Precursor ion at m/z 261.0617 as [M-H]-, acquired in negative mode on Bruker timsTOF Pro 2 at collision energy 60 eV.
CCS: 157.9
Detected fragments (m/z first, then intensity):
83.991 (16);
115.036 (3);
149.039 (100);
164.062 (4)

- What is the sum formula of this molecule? C12H11FN4S
- Output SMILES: Cn1c(NCc2cscn2)nc2c(F)cccc21
